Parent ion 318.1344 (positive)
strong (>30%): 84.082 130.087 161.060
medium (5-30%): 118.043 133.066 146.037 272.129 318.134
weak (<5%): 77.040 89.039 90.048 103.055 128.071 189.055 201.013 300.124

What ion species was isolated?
[M+H]+
Calculate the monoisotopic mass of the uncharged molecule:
317.1263
Elemental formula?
C17H19NO5
Any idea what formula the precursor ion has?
C17H20NO5+
Peak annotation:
272.129 C16H18NO3+, 161.060 C10H9O2+, 146.037 C9H6O2+, 133.066 C9H9O+, 130.087 C6H12NO2+, 118.043 C8H6O+, 90.048 C7H6+, 84.082 C5H10N+
Telltale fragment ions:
84.082 = tetrahydropyridinium (piperidine type), 77.040 = phenyl
Notes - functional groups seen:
carboxylic acid, amide, methoxy, benzene ring, piperidine, furan
Annotation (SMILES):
COc1ccc2c(CC(=O)N3CCCCC3C(=O)O)coc2c1
Which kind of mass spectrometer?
Bruker timsTOF Pro 2
Energy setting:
stepped 20/40/60 eV
CCS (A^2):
245.1
